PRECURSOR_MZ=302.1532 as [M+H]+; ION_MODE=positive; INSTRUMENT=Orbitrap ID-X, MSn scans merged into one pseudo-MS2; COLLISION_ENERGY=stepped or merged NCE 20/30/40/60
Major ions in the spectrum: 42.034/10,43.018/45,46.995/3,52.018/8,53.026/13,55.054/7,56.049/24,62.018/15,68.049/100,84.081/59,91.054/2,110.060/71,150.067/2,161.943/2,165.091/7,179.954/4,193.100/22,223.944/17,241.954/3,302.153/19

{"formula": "C13H23N3O3S", "smiles": "Cc1noc(C)c1CN1CCCC(N(C)S(C)(=O)=O)C1"}
